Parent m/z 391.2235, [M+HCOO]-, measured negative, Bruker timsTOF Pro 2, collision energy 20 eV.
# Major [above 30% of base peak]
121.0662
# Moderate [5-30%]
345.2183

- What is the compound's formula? C20H30N2O3
- Structure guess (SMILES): c1(C)cccc(C)c1OCCNC(=O)C1CCCN(C(=O)C(C)C)C1
- What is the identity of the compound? N-[2-(2,6-dimethylphenoxy)ethyl]-1-(2-methylpropanoyl)piperidine-3-carboxamide
